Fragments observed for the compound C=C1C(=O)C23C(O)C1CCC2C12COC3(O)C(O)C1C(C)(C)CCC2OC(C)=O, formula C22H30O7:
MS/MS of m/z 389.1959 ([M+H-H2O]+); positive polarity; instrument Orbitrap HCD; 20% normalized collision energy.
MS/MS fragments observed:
(329.174,89)|(311.164,79)|(299.164,83)|(293.153,24)|(283.169,100)|(281.153,88)|(265.158,37)|(253.159,25)
